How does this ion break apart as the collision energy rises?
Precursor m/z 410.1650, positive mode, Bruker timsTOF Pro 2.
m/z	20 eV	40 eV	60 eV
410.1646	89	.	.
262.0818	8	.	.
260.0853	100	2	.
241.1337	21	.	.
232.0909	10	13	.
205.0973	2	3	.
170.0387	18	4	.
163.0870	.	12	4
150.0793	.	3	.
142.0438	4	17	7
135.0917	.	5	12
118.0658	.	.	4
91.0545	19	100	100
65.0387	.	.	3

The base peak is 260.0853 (C13H14N3OS+) when the collision energy is low and 91.0545 (C7H7+) when it is high.
What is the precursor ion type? [M+H]+. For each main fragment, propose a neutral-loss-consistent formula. 260.0853 C13H14N3OS+; 232.0909 C12H14N3S+; 170.0387 C6H8N3OS+; 163.0870 C9H11N2O+; 142.0438 C5H8N3S+; 135.0917 C8H11N2+; 91.0545 C7H7+. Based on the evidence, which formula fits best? C21H23N5O2S. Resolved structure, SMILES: CC(=O)Nc1ccc(NC(=O)C(C)Sc2nnc(C)n2Cc2ccccc2)cc1. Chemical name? 2-[(4-benzyl-5-methyl-4H-1,2,4-triazol-3-yl)sulfanyl]-N-(4-acetamidophenyl)propanamide.
